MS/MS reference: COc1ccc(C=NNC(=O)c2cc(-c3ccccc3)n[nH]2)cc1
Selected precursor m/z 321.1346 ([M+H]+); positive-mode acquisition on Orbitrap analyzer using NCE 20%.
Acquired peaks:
m/z	321.1341	189.0655	151.0862	134.0597	171.0552	188.0815	170.0710
Intensity	100	95	44	29	18	14	4
ion	C18H17N4O2+	-	C8H11N2O+	C8H8NO+	C10H7N2O+	C10H10N3O+	C10H8N3+
